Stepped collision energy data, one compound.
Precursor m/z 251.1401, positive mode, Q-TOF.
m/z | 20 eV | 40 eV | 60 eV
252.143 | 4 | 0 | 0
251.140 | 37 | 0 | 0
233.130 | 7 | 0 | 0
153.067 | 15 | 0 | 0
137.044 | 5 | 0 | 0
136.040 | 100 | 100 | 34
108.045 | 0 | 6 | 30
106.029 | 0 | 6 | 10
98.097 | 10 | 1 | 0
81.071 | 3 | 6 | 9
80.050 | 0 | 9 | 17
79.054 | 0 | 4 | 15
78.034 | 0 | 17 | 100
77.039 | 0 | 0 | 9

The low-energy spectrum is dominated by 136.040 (C7H6NO2+), the high-energy spectrum by 78.034 (C5H4N+).
Which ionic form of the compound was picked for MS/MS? [M+H]+
MS2 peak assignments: 153.067 C7H9N2O2+, 136.040 C7H6NO2+, 108.045 C6H6NO+, 106.029 C6H4NO+, 98.097 C6H12N+, 80.050 C5H6N+, 79.054 C6H7+, 78.034 C5H4N+
Molecular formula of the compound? C13H18N2O3
Assigned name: N-[(1S,3R)-3-(hydroxymethyl)cyclopentyl]-2-methoxypyridine-3-carboxamide
Enter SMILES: O(C)c1ncccc1C(=O)NC1CCC(CO)C1
